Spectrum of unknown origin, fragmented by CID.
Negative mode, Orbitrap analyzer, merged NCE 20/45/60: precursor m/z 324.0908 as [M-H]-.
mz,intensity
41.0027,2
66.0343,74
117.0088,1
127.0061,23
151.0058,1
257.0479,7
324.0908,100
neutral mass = 325.0982
precursor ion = C18H15ClN3O-
fragments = 257.0479 C14H10ClN2O-; 66.0343 C4H4N-
formula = C18H16ClN3O
rdbe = 12
groups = amide; benzene ring; pyridine; aryl chloride
smiles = c1ccn(C(CC(=O)Nc2ccc(Cl)nc2)c2ccccc2)c1
name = EiM08-39230
